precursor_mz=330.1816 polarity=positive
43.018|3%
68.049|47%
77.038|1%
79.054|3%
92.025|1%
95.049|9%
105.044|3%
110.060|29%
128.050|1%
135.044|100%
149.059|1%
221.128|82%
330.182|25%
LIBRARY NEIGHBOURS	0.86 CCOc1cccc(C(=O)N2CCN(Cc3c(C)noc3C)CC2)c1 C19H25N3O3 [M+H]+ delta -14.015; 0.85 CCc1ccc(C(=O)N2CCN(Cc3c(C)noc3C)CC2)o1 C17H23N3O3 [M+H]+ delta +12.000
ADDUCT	[M+H]+
NEUTRAL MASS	329.1739
CANDIDATE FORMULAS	C18H23N3O3 (+1.2 ppm), C12H29Cl2N5O (-1.8 ppm), C10H27N5O5S (+3.1 ppm), C15H30ClF2NS (-3.7 ppm), C17H28ClNO3 (-4.4 ppm); 17 CHNOPSFCl formulas within 5 ppm
FORMULA	C18H23N3O3
FRAGMENTS	221.128 C12H17N2O2+, 135.044 C8H7O2+, 110.060 C6H8NO+, 105.044 C6H5N2+, 95.049 C6H7O+, 79.054 C6H7+, 68.049 C4H6N+
DIAGNOSTIC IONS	135.044 = methylenedioxybenzyl or methoxybenzoyl
GROUPS	amide; methoxy; tertiary amine; benzene ring; piperazine
SMILES	COc1ccccc1C(=O)N1CCN(Cc2c(C)noc2C)CC1
INSTRUMENT	Orbitrap ID-X
COLLISION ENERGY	merged NCE 15/20/60
